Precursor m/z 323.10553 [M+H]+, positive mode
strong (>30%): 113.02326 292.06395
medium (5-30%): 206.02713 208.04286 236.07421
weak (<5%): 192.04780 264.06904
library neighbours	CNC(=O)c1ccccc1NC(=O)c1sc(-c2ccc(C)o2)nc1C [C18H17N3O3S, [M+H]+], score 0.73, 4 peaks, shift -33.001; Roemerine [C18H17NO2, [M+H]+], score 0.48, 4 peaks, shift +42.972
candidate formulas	C18H14F4O (+0.5 ppm), C16H11FN6O (+1.3 ppm), C15H18N2O4S (-1.5 ppm), C9H17F3N2O7 (-1.7 ppm), C12H16F2N2O6 (+1.9 ppm); 36 CHNOPSFCl formulas within 5 ppm
formula	C15H18N2O4S
fragments	292.06395 C14H14NO4S+, 206.02713 C10H8NO2S+, 113.02326 C5H5O3+
rdbe	8
smiles	CNC(=O)c1c(NC(=O)C2=COCCO2)sc2c1CCCC2
instrument	Orbitrap ID-X, MSn scans merged into one pseudo-MS2
collision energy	stepped or merged NCE 15/20/40/60
